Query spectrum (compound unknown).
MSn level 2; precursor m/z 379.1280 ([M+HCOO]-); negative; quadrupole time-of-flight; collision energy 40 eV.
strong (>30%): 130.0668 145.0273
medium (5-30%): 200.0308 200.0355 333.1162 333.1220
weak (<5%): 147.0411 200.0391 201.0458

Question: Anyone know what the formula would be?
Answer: C18H17F3N2O
Question: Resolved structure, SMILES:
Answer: O=C(NCc1ccc(C(F)(F)F)cc1)NC1CCc2ccccc21
Question: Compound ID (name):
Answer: 3-(2,3-dihydro-1H-inden-1-yl)-1-{[4-(trifluoromethyl)phenyl]methyl}urea
